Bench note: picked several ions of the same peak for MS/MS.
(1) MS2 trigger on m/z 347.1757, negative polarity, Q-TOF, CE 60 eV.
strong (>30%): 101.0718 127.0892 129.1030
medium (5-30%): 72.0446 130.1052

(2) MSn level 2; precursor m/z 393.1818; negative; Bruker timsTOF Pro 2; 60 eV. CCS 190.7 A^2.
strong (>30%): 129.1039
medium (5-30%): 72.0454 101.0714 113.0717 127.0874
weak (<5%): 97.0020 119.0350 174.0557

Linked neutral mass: 348.1830 from 347.1757 as [M-H]-, 348.1836 from 393.1818 as [M+HCOO]-
Predicted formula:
C14H28N4O4S
Peak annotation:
from the [M-H]- precursor, 129.1030 C6H13N2O-, 127.0892 C6H11N2O-, 101.0718 C4H9N2O-, 72.0446 C3H6NO-
Please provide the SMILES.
CCNC(=O)CN(CC)C(=O)NCC1CCN(S(C)(=O)=O)CC1
